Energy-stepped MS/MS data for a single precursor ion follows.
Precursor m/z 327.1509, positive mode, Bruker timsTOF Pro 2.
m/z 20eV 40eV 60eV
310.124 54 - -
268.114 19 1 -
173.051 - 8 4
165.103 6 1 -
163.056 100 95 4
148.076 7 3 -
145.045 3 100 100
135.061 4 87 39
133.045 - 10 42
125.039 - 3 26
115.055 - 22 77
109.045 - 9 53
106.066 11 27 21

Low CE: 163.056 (C10H8FO+) most intense. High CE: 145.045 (C10H6F+) most intense.
1. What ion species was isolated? [M+H]+
2. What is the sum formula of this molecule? C19H19FN2O2
3. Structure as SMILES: NC(=O)CCN(C(=O)C1CC1c1cccc(F)c1)c1ccccc1
4. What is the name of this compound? 3-{1-[2-(3-fluorophenyl)cyclopropyl]-N-phenylformamido}propanamide
